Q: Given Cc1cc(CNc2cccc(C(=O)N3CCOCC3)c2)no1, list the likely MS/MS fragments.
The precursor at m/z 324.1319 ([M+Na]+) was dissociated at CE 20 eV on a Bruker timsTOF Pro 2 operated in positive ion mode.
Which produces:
peak_mz: 106.0289 210.0764 219.1128 241.0949 282.1188 282.1278 324.1327
Abund: 0.05 0.42 0.07 0.63 0.08 0.03 1.00
Collision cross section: 177.5
